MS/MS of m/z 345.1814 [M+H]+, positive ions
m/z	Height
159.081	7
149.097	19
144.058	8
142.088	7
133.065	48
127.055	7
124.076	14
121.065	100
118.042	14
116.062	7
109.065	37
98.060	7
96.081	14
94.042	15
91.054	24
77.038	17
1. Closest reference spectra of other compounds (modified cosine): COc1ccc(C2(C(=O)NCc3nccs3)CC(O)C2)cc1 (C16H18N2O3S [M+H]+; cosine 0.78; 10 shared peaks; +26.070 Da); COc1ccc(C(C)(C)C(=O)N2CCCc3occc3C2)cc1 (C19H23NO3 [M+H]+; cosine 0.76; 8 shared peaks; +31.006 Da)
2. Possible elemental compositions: C19H24N2O4 (+1.5 ppm), C20H20N6 (-2.4 ppm), C9H25FN8O3S (-3.8 ppm), C14H24F4N2O3 (+5.3 ppm), C11H25FN4O7 (+9.9 ppm); 52 CHNOPSFCl formulas within 10 ppm
3. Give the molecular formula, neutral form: C19H24N2O4
4. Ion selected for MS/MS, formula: C19H25N2O4+
5. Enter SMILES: COc1ccc(C2(C(=O)N3CC(N4CCCC4=O)C3)CC(O)C2)cc1
6. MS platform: Bruker timsTOF Pro 2
7. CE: 60 eV
8. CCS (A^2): 183.4
